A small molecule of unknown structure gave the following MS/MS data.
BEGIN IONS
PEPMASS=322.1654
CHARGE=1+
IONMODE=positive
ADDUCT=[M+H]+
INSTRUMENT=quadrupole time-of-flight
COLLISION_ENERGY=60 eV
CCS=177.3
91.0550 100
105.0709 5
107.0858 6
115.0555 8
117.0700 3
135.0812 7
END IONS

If [M+H]+ is correct, the neutral compound is 322.1654 - 1.0073 = 321.1581 Da.
Only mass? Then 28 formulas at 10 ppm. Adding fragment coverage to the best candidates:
C17H23NO5 +1.6 ppm, 100%
C18H19N5O -2.6 ppm, 100%
C15H20FN5O2 -6.2 ppm, 100%
C13H19N7O3 +9.9 ppm, 100%
C17H23NO5 or C18H19N5O? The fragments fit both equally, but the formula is C17H23NO5 (+1.6 ppm, RDBE 7).
Explained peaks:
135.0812 C9H11O+, loss of C8H13NO4
117.0700 C9H9+, loss of C8H15NO5
115.0555 C9H7+, loss of C8H17NO5
107.0858 C8H11+, loss of C9H13NO5
105.0709 C8H9+, loss of C9H15NO5
91.0550 C7H7+, loss of C10H17NO5
Fragment-to-structure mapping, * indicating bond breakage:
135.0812 *C(C)Oc1cccc(C)c1
91.0550 *c1cccc(C)c1
In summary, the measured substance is Cc1cccc(OC(C)C(=O)N(CC(=O)O)C2CCOCC2)c1, of composition C17H23NO5.
